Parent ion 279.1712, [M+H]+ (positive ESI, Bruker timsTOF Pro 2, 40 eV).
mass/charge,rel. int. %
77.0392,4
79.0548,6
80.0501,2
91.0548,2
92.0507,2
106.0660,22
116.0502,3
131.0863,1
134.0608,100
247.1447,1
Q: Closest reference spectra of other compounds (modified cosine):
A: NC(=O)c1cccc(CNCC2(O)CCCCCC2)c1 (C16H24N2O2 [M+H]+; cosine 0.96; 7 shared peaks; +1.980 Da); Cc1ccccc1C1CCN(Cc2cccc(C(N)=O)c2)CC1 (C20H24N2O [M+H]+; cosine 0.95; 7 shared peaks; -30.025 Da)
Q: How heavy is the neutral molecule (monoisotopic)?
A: 278.1630
Q: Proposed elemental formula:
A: C15H22N2O3
Q: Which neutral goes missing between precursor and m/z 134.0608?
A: C7H15NO2
Q: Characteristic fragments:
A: 77.0392 = phenyl
Q: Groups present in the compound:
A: amide, methoxy, tertiary amine, benzene ring, pyrrolidine
Q: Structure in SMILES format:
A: COCC1CC(OC)CN1Cc1cccc(C(N)=O)c1
Q: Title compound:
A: 3-{[(2S,4S)-4-methoxy-2-(methoxymethyl)pyrrolidin-1-yl]methyl}benzamide
